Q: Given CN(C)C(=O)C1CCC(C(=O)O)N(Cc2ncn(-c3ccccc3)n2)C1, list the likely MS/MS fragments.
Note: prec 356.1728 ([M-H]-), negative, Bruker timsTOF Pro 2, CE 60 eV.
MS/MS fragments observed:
intense [over 30%]: 117.0452,144.0560 [C8H6N3-]
moderate [5 to 30%]: 92.0506 [C6H6N-],131.0624
faint [up to 5%]: 129.0480 [C8H5N2-],130.0543
CCS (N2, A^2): 190.2
